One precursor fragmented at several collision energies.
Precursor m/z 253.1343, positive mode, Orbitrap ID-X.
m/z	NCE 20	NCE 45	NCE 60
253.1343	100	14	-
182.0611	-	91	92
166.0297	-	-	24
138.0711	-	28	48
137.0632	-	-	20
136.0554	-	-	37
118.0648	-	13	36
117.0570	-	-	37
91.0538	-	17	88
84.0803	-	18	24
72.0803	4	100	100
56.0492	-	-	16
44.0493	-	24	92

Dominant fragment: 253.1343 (C13H18FN2O2+) at low energy, 72.0803 (C4H10N+) at high energy.
- In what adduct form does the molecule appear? [M+H]+
- Determine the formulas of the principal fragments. 182.0611 C9H9FNO2+, 166.0297 C8H5FNO2+, 138.0711 C8H9FN+, 137.0632 C8H8FN+, 136.0554 C8H7FN+, 118.0648 C8H8N+, 117.0570 C8H7N+, 84.0803 C5H10N+
- Give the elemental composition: C13H17FN2O2
- SMILES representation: CCN1CCN(c2ccc(C(=O)O)cc2F)CC1
